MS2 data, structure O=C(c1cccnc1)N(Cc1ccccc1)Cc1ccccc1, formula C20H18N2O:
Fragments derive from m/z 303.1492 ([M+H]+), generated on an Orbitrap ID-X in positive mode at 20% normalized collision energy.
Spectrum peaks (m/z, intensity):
[303.1487,100%], [196.1118,21%], [108.0441,9%]
